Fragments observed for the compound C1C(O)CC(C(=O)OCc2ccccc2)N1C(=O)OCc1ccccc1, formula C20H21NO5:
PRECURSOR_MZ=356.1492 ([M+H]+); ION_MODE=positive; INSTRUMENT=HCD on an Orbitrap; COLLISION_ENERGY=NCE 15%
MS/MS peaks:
86.0599|3, 91.0541|100, 132.0655|7, 176.1071|3, 181.1012|35, 220.0970|8, 312.1595|42
